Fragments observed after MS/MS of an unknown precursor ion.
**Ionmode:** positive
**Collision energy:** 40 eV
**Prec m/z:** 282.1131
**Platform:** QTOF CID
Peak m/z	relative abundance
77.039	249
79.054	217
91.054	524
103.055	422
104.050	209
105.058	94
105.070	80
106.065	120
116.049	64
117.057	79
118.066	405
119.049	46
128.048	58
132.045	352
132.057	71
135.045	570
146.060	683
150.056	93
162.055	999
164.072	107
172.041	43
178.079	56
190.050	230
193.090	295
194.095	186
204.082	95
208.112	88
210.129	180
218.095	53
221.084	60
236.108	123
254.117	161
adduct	[M+H]+
formula	C17H15NO3
smiles	Cc1ccc(NC(=O)C2Cc3ccccc32)cc1C(=O)O
